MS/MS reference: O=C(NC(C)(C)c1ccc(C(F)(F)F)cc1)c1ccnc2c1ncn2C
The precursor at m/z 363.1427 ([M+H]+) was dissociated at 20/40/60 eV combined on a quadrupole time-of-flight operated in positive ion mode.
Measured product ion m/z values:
Major (> 30 %) at m/z 177.078 [C8H9N4O+], 160.051 [C8H6N3O+], 132.056 [C7H6N3+], 159.042, 187.073 [C10H10F3+].
Moderate (5–30 %) at m/z 178.074, 109.045 [C7H6F+].
Minor (≤ 5 %) at m/z 105.045, 150.066, 91.030.
